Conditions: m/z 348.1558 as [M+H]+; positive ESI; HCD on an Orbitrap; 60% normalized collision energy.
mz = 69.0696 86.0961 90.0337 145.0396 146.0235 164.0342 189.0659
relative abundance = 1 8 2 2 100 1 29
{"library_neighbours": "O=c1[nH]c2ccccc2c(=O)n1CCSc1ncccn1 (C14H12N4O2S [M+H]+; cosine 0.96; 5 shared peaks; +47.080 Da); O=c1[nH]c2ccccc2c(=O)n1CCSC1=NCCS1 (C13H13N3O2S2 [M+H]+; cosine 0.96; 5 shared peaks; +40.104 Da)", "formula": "C17H21N3O5", "fragments": "189.0659 C10H9N2O2+, 146.0235 C8H4NO2+, 86.0961 C5H12N+", "diagnostic_ions": "86.0961 = leucine/isoleucine immonium", "rdbe": "9", "smiles": "CCC(C)C(NC(=O)C(C)n1c(=O)[nH]c2ccccc2c1=O)C(=O)O", "name": "EiM07-17663"}
